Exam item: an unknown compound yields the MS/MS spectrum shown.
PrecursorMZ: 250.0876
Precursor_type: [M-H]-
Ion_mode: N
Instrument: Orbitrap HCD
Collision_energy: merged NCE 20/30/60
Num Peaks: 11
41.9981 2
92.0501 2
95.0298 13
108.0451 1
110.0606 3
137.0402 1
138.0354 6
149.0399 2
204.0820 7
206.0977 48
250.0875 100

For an [M-H]- ion, the uncharged species has mass 250.0876 + 1.0073 = 251.0949 Da.
Candidates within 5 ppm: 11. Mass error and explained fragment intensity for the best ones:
C7H15FN5O2P +0.5 ppm, 33%
C6H11F2N7O2 +2.6 ppm, 35%
C13H14FNO3 -3.6 ppm, 100%
C13H14FNO3 is favoured by the fragmentation data (-3.6 ppm; RDBE 7).
Consistent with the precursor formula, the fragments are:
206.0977 C12H13FNO-, loss of carbon dioxide (CO2)
204.0820 C12H11FNO-, loss of formic acid (or H2O + CO) (CH2O2)
95.0298 C6H4F-, loss of C7H9NO3
Likely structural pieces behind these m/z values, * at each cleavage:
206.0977 *C1CCN(C(=O)c2ccc(F)cc2)CC1
204.0820 *C1CCN(C(=O)c2ccc(F)cc2)CC1
95.0298 *c1ccc(F)cc1
Structure: c1cc(C(=O)N2CCC(C(=O)O)CC2)ccc1F (C13H14FNO3).
